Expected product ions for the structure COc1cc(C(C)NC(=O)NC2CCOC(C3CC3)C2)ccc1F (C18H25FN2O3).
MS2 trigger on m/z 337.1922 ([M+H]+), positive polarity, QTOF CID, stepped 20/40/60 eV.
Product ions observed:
74.0602=32
77.0392=32
79.0546=100
81.0703=29
83.0495=6
91.0546=52
95.0861=4
103.0543=11
105.0700=20
107.0858=67
109.0452=5
121.0448=4
125.0964=35
138.0480=24
142.1232=17
153.0717=75
185.1290=4
213.1042=54
269.1300=7
337.1928=69
Ion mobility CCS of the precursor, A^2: 180.7
